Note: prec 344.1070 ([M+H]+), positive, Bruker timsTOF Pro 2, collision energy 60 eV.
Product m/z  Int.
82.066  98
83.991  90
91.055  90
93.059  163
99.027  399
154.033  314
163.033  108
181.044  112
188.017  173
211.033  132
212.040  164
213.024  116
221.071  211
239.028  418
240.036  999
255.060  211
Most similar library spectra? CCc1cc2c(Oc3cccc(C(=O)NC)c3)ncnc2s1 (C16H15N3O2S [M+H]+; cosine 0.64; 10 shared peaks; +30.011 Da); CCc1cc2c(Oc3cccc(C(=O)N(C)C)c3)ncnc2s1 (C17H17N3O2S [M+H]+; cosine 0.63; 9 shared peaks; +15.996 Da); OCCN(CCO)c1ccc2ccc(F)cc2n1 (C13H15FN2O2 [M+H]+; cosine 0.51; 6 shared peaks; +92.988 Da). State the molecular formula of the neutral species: C17H17N3O3S. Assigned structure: CCc1cc2c(Oc3cccc(C(=O)NCCO)c3)ncnc2s1.
